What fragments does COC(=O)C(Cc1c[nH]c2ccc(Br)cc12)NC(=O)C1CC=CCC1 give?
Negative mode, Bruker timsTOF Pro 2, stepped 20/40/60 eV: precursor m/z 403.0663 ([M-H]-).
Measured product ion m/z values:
HIGH, above 30% of base peak: [164.0722,196.0975,403.0660]
MID, 5-30%: [110.0239,136.0768]
Collision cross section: 184.0
